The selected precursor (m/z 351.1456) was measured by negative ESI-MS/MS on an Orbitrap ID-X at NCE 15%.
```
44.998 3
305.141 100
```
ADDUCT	[M+HCOO]-
NEUTRAL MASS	306.1481
CANDIDATE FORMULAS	C18H18N4O (-2.2 ppm), C17H22O5 (+2.2 ppm), C12H23ClN4O3 (+5.0 ppm); 14 CHNOPSFCl formulas within 5 ppm
FORMULA	C18H18N4O
PRECURSOR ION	C19H19N4O3-
FRAGMENTS	305.141 C18H17N4O-
NEUTRAL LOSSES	CH2O2 (formic acid from the adduct) to 305.141
SMILES	O=C(Cc1c[nH]c2ccccc12)NC1CN(c2ccccn2)C1
